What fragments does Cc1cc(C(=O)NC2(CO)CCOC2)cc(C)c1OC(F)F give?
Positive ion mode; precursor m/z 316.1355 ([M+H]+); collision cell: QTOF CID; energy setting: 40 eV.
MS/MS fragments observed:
intense, above 30% of base peak at m/z 149.0602 199.0574.
moderate, 5-30% at m/z 123.0614.
faint, below 5% at m/z 103.0550 105.0709 171.0623 198.0731.
